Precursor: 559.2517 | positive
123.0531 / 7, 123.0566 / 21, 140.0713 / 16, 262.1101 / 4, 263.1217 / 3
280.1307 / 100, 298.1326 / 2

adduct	[2M+H]+
formula	C13H17N3O4
fragments	280.1307 C13H18N3O4+; 140.0713 C7H10NO2+; 123.0566 C6H7N2O+
rdbe	7
groups	carboxylic acid, amide, pyrrolidine, pyrazole
smiles	Cc1n[nH]c(C(=O)N2CC3COCC3(C(=O)O)C2)c1C
name	rac-(3aR,6aR)-5-(3,4-dimethyl-1H-pyrazole-5-carbonyl)-hexahydro-1H-furo[3,4-c]pyrrole-3a-carboxylic acid
instrument	Bruker timsTOF Pro 2
collision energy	40 eV
ccs	225.2
